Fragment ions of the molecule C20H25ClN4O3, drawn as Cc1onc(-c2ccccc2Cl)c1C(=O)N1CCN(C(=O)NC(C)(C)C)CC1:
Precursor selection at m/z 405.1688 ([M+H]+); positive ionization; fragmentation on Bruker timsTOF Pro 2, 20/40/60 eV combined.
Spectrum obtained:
TALL, over 30%: 306.1013 [C15H17ClN3O2+], 178.0063 [C9H5ClNO+]
MEDIUM, 5 to 30%: 349.1091 [C16H18ClN4O3+], 332.0802 [C16H15ClN3O3+], 220.0166 [C11H7ClNO2+], 150.0118 [C8H5ClN+]
